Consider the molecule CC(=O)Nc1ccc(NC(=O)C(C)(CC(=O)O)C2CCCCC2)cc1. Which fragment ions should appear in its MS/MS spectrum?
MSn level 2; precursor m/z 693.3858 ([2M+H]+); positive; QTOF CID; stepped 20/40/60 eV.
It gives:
Mass         Rel. Int.    label
109.1017     10           C8H13+
151.0857     43           C8H11N2O+
151.1128     5            C10H15O+
301.1922     87           C18H25N2O2+
329.1867     69           C19H25N2O3+
347.1977     100          C19H27N2O4+
CCS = 267.9
